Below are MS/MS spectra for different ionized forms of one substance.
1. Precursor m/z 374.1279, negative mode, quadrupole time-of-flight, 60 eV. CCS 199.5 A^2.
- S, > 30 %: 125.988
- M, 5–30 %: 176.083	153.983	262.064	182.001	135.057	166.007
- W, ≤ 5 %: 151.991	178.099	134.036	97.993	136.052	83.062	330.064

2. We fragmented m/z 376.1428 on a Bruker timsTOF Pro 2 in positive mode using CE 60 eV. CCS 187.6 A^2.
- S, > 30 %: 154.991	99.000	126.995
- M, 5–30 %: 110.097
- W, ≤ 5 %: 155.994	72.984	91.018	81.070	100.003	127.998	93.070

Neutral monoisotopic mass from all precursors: 375.1352 from 374.1279 as [M-H]-, 375.1355 from 376.1428 as [M+H]+.
Give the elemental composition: C19H22ClN3O3
Exercise: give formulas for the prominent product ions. from the [M-H]- precursor, 262.064 C14H13ClNO2-, 182.001 C8H5ClNO2-, 176.083 C9H10N3O-, 166.007 C8H5ClNO-, 135.057 C7H7N2O-
Connectivity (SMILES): CC(C)c1noc(C23CCCC2CN(C(=O)c2ccc(O)c(Cl)c2)C3)n1
